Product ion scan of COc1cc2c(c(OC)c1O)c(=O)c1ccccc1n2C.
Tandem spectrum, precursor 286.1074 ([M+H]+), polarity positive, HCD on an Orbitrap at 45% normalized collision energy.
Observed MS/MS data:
182.0603 = 30 | 197.0836 = 81 [C13H11NO+] | 225.0786 = 999 [C14H11NO2+] | 228.0661 = 22 [C13H10NO3+] | 241.0733 = 41 [C14H11NO3+] | 242.0815 = 39 [C14H12NO3+] | 253.0735 = 762 [C15H11NO3+] | 270.0764 = 54 [C15H12NO4+] | 271.0842 = 360 [C15H13NO4+] | 286.1078 = 54 [C16H16NO4+]
